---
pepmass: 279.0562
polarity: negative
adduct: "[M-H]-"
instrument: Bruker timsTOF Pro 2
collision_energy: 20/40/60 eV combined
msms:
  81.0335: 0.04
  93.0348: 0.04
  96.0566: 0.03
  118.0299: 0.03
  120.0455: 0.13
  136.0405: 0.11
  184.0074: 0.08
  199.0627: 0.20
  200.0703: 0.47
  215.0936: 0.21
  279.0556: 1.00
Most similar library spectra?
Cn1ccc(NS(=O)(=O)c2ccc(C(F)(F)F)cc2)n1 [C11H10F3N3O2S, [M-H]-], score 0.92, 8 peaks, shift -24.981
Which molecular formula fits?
C11H12N4O3S
Proper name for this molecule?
4-[(1-methyl-1H-pyrazol-3-yl)sulfamoyl]benzamide
Translate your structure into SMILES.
Cn1ccc(NS(=O)(=O)c2ccc(C(N)=O)cc2)n1
